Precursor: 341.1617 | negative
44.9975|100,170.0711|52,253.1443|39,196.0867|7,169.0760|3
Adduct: [M+HCOO]-
Candidate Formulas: C17H20N4O (-0.7 ppm), C9H24N6O3S (+1.5 ppm), C9H22ClFN8 (-1.7 ppm), C14H21FN4O2 (-4.6 ppm); 11 CHNOPSFCl formulas within 5 ppm
Formula: C17H20N4O
Groups: amide, benzene ring, piperidine, pyrimidine
Smiles: CC(=O)N1CCC(Nc2cc(-c3ccccc3)ncn2)CC1
Name: 1-{4-[(6-phenylpyrimidin-4-yl)amino]piperidin-1-yl}ethan-1-one
Instrument: Orbitrap ID-X
Collision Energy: 60% (normalized)
